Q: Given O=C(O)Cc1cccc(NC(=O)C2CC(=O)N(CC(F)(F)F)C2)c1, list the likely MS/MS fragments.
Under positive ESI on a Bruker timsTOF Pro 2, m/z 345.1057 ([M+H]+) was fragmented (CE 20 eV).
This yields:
mz,Relative
106.0654,4
134.0604,8
166.0472,10
188.0713,3
234.0775,6
270.0737,3
299.1008,100
327.0959,6
345.1063,9
CCS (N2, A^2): 167.4
